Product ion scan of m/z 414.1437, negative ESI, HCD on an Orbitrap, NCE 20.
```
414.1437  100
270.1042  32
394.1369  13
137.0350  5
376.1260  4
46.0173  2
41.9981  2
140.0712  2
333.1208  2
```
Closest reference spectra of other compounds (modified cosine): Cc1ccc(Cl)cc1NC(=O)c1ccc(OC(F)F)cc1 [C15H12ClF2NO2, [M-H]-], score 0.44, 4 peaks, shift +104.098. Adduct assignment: [M-H]-. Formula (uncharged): C22H20F3N3O2. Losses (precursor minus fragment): FH (hydrogen fluoride) to 394.1369. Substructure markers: 41.9981 = cyanate. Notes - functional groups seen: amide; lactam; benzene ring; indole; aryl fluoride. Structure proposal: O=C(Cc1c[nH]c2ccc(F)cc12)NC1CCCN(Cc2ccc(F)cc2F)C1=O.
